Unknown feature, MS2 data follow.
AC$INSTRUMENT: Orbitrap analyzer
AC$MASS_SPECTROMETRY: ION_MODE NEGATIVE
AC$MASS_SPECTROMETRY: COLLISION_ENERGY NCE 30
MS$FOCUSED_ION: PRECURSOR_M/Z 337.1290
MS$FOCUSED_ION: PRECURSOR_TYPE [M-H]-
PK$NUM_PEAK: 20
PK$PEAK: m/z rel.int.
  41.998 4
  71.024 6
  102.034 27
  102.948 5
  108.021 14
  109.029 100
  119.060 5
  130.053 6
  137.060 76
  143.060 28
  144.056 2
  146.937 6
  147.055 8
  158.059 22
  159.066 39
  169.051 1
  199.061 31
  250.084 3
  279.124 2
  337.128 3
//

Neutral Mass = 338.1379
Precursor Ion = C18H17N4O3-
Fragments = 199.061 C10H7N4O-, 159.066 C8H7N4-, 109.029 C6H5O2-
Diagnostic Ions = 41.998 = cyanate
Formula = C18H18N4O3
Smiles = CCOc1ccccc1OCC(=O)NN=C1N=C(N)c2ccccc21
